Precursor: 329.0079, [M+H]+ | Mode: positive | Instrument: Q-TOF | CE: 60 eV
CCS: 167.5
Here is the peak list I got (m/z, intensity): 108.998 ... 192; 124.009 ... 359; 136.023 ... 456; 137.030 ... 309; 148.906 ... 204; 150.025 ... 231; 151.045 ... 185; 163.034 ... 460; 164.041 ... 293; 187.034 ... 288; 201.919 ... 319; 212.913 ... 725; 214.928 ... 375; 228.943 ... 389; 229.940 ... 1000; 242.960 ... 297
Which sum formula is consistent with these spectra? C11H13BrN4OS
Which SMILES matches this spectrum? CC(C)C(Nc1ncnc2cc(Br)sc12)C(N)=O
